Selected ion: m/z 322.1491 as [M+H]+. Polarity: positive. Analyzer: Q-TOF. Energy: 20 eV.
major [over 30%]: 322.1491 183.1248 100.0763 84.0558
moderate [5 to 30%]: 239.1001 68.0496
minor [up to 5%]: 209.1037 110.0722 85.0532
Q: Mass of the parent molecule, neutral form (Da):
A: 321.1413
Q: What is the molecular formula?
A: C12H18F3N5O2
Q: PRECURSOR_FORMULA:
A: C12H19F3N5O2+
Q: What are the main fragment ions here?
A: 239.1001 C9H14F3N2O2+; 100.0763 C5H10NO+; 84.0558 C3H6N3+
Q: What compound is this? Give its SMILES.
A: COC1CC(c2nncn2C)N(C(=O)NC(C)C(F)(F)F)C1
